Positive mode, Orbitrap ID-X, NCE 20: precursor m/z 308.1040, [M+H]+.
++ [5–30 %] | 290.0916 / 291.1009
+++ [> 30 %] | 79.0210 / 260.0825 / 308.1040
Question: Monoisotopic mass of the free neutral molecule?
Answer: 307.0957
Question: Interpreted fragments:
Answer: 291.1009 C17H13N3O2+; 260.0825 C16H10N3O+
Question: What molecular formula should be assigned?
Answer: C17H13N3O3
Question: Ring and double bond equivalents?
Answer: 13
Question: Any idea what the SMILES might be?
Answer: COc1ccc2[nH]c(O)c(-c3[nH]c4ccccc4c3N=O)c2c1
